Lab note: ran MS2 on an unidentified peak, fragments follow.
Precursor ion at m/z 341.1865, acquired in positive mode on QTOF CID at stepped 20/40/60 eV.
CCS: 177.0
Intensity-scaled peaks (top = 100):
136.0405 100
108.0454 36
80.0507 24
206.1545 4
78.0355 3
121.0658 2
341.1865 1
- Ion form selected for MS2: [M+H]+
- Assigned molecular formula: C20H24N2O3
- Identity: 1-{2-[2-(4-methoxyphenyl)azepan-1-yl]-2-oxoethyl}-1,2-dihydropyridin-2-one
- Elucidated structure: COc1ccc(C2CCCCCN2C(=O)Cn2ccccc2=O)cc1
